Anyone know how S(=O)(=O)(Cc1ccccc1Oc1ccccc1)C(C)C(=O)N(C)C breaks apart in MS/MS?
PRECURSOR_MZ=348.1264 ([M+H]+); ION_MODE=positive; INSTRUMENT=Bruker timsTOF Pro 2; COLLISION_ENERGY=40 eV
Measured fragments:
183.0811 <100.0%> [C13H11O+]; 155.0863 <94.7%> [C12H11+]; 165.0707 <40.4%> [C13H9+]; 153.0706 <13.3%> [C12H9+]; 181.0652 <7.2%> [C13H9O+]; 154.0773 <7.0%> [C12H10+]; 77.0386 <5.5%> [C6H5+]; 115.0547 <4.3%>; 168.0588 <4.1%> [C9H12OS+]; 141.0706 <3.7%> [C11H9+]; 129.0699 <3.5%>
